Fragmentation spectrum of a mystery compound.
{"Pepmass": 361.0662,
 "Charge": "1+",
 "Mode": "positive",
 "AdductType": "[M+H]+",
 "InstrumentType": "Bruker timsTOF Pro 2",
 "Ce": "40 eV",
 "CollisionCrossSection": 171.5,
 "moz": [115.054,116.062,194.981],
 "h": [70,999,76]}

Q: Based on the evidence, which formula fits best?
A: C16H17BrN4O
Q: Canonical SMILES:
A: O=C(N1CCC(n2cncn2)C1)C1(c2ccccc2Br)CC1
Q: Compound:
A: 1-{1-[1-(2-bromophenyl)cyclopropanecarbonyl]pyrrolidin-3-yl}-1H-1,2,4-triazole
